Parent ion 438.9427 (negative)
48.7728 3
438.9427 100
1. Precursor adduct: [M-H]-
2. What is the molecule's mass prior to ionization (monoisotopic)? 439.9500
3. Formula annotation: C16H13BrN2O4S2
4. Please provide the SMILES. O=C(NCc1ccco1)c1ccccc1NS(=O)(=O)c1ccc(Br)s1
5. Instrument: Orbitrap ID-X
6. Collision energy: 20% (normalized)
